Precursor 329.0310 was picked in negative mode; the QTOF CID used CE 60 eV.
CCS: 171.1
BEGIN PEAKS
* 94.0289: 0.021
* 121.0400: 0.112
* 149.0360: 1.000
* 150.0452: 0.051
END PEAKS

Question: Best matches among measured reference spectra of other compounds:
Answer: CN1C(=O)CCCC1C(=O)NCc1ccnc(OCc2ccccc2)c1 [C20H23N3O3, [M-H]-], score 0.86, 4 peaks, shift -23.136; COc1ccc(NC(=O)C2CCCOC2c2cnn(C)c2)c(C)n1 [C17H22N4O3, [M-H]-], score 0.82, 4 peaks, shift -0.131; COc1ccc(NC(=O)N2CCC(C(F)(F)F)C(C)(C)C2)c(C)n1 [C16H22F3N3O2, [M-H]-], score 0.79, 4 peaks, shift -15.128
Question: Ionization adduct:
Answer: [M-H]-
Question: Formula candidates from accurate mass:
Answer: C14H10ClF3N2O2 (0.0 ppm), C10H20ClN2O2PS2 (-2.9 ppm), C16H9F2N2O2P (+4.0 ppm), C10H11N4O7P (+5.3 ppm), C8H15Cl2F3N2O4 (+6.6 ppm); 105 CHNOPSFCl formulas within 10 ppm
Question: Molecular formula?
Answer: C14H10ClF3N2O2
Question: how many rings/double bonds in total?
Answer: 9
Question: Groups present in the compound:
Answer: amide, benzene ring, pyridine, trifluoromethyl, aryl chloride
Question: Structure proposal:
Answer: Cc1cc(NC(=O)c2cc(Cl)cc(C(F)(F)F)c2)c[nH]c1=O
Question: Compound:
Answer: 3-chloro-N-(5-methyl-6-oxo-1,6-dihydropyridin-3-yl)-5-(trifluoromethyl)benzamide
